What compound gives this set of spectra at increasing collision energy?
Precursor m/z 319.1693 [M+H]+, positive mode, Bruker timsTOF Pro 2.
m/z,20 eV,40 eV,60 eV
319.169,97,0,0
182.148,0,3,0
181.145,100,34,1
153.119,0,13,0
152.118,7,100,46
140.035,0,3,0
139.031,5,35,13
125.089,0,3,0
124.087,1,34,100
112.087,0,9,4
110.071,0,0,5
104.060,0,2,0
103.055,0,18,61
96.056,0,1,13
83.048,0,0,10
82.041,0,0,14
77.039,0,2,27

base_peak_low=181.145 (C9H17N4+); base_peak_high=124.087 (C6H10N3+)
1. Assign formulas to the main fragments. 181.145 C9H17N4+; 152.118 C8H14N3+; 139.031 C8H8Cl+; 124.087 C6H10N3+; 103.055 C8H7+; 96.056 C4H6N3+; 82.041 C3H4N3+; 77.039 C6H5+
2. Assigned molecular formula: C17H23ClN4
3. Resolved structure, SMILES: CCn1cnnc1C1CCCN(C(C)c2cccc(Cl)c2)C1
